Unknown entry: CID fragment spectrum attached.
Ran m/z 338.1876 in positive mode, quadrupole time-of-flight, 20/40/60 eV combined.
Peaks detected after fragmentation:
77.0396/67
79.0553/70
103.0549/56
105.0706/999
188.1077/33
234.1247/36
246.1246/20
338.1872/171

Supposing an [M+H]+ ion, M works out to 338.1876 - 1.0073 = 337.1803 Da.
Even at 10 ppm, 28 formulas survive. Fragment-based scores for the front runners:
C17H24FN3O3 +0.5 ppm, 100%
C18H28NO3P -1.1 ppm, 100%
C13H23N9S +1.8 ppm, 100%
C20H23N3O2 +3.8 ppm, 100%
C15H24ClN7 +6.4 ppm, 100%
Coverage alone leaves C20H23N3O2 and C13H23N9S tied. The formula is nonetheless C20H23N3O2 (+3.8 ppm, RDBE 11).
The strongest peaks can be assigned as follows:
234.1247 C12H16N3O2+, loss of C8H8
188.1077 C12H14NO+, loss of C8H10N2O
105.0706 C8H9+, loss of C12H15N3O2
103.0549 C8H7+, loss of C12H17N3O2
79.0553 C6H7+, loss of C14H17N3O2
77.0396 C6H5+, loss of C14H19N3O2; phenyl
Cleavage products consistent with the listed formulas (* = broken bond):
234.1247 *N1C(=O)CCC1C(=O)NC(C)c1ccccn1
188.1077 *C1CCC(=O)N1Cc1ccc(C)cc1
105.0706 *Cc1ccc(C)cc1
103.0549 *Cc1ccc(C)cc1
Solution: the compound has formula C20H23N3O2 and SMILES Cc1ccc(CN2C(=O)CCC2C(=O)NC(C)c2ccccn2)cc1.
